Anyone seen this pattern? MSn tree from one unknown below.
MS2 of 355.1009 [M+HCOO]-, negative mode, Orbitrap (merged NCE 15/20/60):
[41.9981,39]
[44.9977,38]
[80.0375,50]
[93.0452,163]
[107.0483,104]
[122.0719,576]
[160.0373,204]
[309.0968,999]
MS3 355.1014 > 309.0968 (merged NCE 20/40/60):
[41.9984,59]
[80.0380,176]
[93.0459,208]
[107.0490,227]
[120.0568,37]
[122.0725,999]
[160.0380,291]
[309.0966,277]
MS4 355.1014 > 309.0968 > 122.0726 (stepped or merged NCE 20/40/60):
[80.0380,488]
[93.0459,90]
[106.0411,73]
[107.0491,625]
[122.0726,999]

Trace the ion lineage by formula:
C15H14F3N4O3- -(CH2O2)-> C14H12F3N4O- -(C8H4F3NO)-> C6H8N3-
formula: C14H13F3N4O
smiles: c12[nH]cnc1CCN(C(=O)Nc1ccccc1C(F)(F)F)C2
name: N-[2-(TRIFLUOROMETHYL)PHENYL]-1H,4H,5H,6H,7H-IMIDAZO[4,5-C]PYRIDINE-5-CARBOXAMIDE
